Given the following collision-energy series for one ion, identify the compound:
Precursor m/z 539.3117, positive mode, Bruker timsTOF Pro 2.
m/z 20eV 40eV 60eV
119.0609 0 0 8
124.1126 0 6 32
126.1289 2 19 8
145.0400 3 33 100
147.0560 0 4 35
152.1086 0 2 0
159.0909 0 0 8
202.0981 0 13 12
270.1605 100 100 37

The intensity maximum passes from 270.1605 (C16H20N3O+) at low energy to 145.0400 (C8H5N2O+) at high energy.
ADDUCT	[2M+H]+
FRAGMENTS	270.1605 C16H20N3O+; 202.0981 C11H12N3O+; 147.0560 C8H7N2O+; 145.0400 C8H5N2O+; 126.1289 C8H16N+; 124.1126 C8H14N+
FORMULA	C16H19N3O
SMILES	C1CCC(N(CC=C)C(=O)c2c[nH]c3ncccc23)C1
